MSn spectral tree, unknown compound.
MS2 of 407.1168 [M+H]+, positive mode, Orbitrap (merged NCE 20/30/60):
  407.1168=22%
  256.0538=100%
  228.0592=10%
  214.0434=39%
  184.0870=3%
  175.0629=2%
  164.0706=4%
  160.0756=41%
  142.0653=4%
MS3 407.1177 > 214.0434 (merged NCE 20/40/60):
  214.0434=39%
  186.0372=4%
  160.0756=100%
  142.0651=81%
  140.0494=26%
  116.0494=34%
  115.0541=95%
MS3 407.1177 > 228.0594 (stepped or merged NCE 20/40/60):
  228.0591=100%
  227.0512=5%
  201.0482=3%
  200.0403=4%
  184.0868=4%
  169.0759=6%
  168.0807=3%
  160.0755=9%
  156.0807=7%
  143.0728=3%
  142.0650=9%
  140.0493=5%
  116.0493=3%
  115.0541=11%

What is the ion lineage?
C21H19N4O3S+ -(C10H11NO3)-> C11H8N3S+
C21H19N4O3S+ -(C9H9NO3)-> C12H10N3S+
formula: C21H18N4O3S
smiles: c12ccc(NC(=O)CSc3nnc4cc(C)c5ccccc5n34)cc1OCCO2
